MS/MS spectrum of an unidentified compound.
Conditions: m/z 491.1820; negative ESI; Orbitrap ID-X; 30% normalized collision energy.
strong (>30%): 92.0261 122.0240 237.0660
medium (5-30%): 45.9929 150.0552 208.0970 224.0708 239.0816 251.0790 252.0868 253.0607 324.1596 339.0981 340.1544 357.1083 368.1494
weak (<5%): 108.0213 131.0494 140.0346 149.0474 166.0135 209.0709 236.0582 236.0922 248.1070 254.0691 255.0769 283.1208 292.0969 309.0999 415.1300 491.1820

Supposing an [M-H]- ion, M works out to 491.1820 + 1.0073 = 492.1893 Da.
Formula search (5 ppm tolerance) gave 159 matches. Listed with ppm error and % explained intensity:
C25H30F2N2O4S -0.3 ppm, 93%
C13H31ClFN10O5P +0.8 ppm, 89%
C27H28N2O7 -0.8 ppm, 100%
C22H29ClN6O5 +1.0 ppm, 93%
C21H29N6O6P +1.3 ppm, 98%
Formula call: C27H28N2O7 | -0.8 ppm | RDBE 15
Annotated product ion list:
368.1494 C21H22NO5-, loss of C6H5NO2
357.1083 C18H17N2O6-, loss of C9H10O
339.0981 C18H15N2O5-, loss of C9H12O2
324.1596 C20H22NO3-, loss of C7H5NO4
237.0660 C14H9N2O2-, loss of C13H18O5
208.0970 C11H14NO3-, loss of C16H13NO4
122.0240 C6H4NO2-, loss of C21H23NO5
92.0261 C6H4O-, loss of C21H23N2O6
45.9929 NO2-, loss of C27H27NO5
Possible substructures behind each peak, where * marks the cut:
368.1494 *C1C(C(=O)OCC=Cc2ccccc2)=C(C)NC(C)=C1C(=O)OCCOC
357.1083 *C(=O)C1=C(C)NC(C)=C(C(=O)OCCOC)C1c1cccc([N+](=O)[O-])c1
339.0981 *C=CCOC(=O)C1=C(C)NC(C)=C(C(*)=O)C1c1cccc([N+](=O)[O-])c1
208.0970 *C1=C(C)NC(C)=C(C(=O)OCCOC)C1*
Molecule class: Organoheterocyclic compounds > Pyridines and derivatives > Hydropyridines
The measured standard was cilnidipine (C27H28N2O7), SMILES COCCOC(=O)C1=C(C)NC(C)=C(C(=O)OCC=Cc2ccccc2)C1c1cccc([N+](=O)[O-])c1.
